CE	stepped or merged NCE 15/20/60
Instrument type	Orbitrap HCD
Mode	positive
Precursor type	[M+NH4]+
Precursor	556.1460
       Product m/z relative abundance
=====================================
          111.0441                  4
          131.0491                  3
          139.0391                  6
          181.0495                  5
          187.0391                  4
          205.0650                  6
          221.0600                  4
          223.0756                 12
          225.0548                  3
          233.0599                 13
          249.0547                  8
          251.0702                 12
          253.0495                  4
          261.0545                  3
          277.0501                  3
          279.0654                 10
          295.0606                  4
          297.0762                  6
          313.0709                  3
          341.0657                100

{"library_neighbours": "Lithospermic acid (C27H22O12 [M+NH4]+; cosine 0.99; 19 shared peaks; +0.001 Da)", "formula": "C27H22O12", "fragments": "341.0657 C18H13O7+; 279.0654 C17H11O4+; 251.0702 C16H11O3+; 233.0599 C16H9O2+; 223.0756 C15H11O2+", "class": "Phenylpropanoids and polyketides / 2-arylbenzofuran flavonoids", "groups": "carboxylic acid; ester; phenol; benzene ring", "smiles": "O=C(O)C=Cc1ccc(O)c2c1C(C(=O)OC(Cc1ccc(O)c(O)c1)C(=O)O)C(c1ccc(O)c(O)c1)O2"}
